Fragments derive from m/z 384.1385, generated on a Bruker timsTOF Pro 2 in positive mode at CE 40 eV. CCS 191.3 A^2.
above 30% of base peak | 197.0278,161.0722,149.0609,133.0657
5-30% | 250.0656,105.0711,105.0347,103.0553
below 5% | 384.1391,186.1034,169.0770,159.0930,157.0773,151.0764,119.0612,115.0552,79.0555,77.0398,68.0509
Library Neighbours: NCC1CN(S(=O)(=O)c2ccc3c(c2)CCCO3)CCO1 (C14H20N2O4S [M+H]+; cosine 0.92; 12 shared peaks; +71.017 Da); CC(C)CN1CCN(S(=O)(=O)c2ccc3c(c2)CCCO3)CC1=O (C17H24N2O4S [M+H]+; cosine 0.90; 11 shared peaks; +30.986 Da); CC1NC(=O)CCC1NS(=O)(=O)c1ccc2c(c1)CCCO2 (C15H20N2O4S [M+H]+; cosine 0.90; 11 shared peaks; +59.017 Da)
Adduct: [M+H]+
Candidate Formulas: C14H27Cl2N5OS (-0.3 ppm), C20H21N3O3S (+2.2 ppm), C10H19F2N9O3S (+3.3 ppm), C14H22N7O2PS (+4.9 ppm); 112 CHNOPSFCl formulas within 10 ppm
Formula: C20H21N3O3S
Precursor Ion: C20H22N3O3S+
Smiles: O=S(=O)(c1ccc2c(c1)CCCO2)N1CCC(n2ncc3ccccc32)C1
